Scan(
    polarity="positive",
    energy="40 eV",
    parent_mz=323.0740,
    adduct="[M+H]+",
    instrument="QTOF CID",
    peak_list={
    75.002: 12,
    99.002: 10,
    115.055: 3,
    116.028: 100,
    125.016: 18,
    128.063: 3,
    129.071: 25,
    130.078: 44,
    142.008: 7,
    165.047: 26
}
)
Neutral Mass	322.0655
Formula	C14H15ClN4OS
Smiles	Cc1nnc(NC(=O)NC(c2ccc(Cl)cc2)C2CC2)s1
